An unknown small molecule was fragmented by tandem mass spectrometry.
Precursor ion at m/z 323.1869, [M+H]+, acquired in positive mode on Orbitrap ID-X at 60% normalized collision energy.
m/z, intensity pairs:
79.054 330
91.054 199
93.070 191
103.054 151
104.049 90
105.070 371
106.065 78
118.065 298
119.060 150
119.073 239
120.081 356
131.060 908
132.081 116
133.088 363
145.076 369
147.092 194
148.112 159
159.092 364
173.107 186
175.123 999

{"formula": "C19H22N4O", "groups": "aniline nitrogen; nitrile; benzene ring; pyridine", "smiles": "CCN(CC)c1ccc(C=Nn2c(C)cc(C)c(C#N)c2=O)cc1"}
